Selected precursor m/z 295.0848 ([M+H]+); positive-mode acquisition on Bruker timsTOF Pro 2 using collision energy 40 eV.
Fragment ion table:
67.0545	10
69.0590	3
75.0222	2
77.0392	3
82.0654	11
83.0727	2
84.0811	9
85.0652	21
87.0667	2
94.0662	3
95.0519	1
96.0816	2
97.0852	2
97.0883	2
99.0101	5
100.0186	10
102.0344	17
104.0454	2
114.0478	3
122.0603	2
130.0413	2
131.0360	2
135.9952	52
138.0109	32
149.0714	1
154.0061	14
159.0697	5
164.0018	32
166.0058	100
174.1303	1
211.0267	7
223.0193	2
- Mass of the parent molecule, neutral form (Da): 294.0771
- Chemical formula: C14H15ClN2O3
- Best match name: 2-(3-chloro-4-cyanophenoxy)-N-[(oxolan-2-yl)methyl]acetamide
- Top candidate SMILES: N#Cc1ccc(OCC(=O)NCC2CCCO2)cc1Cl
